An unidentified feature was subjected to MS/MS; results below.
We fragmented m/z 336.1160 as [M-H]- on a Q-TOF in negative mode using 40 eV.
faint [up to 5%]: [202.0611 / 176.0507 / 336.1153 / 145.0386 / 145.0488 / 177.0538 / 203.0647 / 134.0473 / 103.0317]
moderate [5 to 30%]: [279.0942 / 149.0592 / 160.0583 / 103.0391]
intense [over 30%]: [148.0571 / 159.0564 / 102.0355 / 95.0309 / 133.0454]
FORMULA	C19H16FN3O2
SMILES	Cc1nnc(-c2cccc(C(=O)NC3CCc4ccc(F)cc43)c2)o1
